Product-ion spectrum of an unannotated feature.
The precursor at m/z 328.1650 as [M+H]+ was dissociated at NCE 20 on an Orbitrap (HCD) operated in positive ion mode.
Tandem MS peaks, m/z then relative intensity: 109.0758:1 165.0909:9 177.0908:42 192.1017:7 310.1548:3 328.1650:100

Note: [M+H]+ assumed; M = 328.1650 - 1.0073 = 327.1577 Da.
Of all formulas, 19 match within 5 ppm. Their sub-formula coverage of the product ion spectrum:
C13H22ClN7O +0.9 ppm, 100%
C12H22N7O2P +1.4 ppm, 100%
C18H21N3O3 -1.7 ppm, 100%
C11H21N9OS -3.8 ppm, 100%
Coverage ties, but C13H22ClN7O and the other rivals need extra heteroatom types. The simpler C18H21N3O3 is right (-1.7 ppm; RDBE 10).
Peak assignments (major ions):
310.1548 C18H20N3O2+, loss of water (H2O)
192.1017 C11H14NO2+, loss of C7H8N2O
177.0908 C11H13O2+, loss of C7H9N3O
165.0909 C10H13O2+, loss of C8H9N3O
Fragment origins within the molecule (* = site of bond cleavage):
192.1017 *N1CCc2cc(OC)c(OC)cc2C1
177.0908 *CCc1cc(OC)c(OC)cc1C*
Spectrum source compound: COc1cc2c(cc1OC)CN(C(=O)c1nc(C)cc(C)n1)CC2, C18H21N3O3.
